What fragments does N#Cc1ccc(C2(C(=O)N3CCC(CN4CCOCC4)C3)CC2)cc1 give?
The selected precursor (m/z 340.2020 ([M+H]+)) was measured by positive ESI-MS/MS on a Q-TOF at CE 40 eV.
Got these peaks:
over 30%: 142.066 [C10H8N+]
5 to 30%: 100.076 [C5H10NO+] 115.055 [C9H7+] 116.052 140.050 [C10H6N+]
up to 5%: 170.060 [C11H8NO+]
Collision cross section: 182.7
